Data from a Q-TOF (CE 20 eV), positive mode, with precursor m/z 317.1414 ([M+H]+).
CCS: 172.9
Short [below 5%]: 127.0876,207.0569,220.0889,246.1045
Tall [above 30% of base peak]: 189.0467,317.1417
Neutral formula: C16H17FN4O2. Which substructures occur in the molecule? amide, lactam, benzene ring, pyrazole, aryl fluoride. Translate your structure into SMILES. CN1CCC(N(C)C(=O)c2ccn(-c3ccc(F)cc3)n2)C1=O. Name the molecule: 1-(4-fluorophenyl)-N-methyl-N-(1-methyl-2-oxopyrrolidin-3-yl)-1H-pyrazole-3-carboxamide.
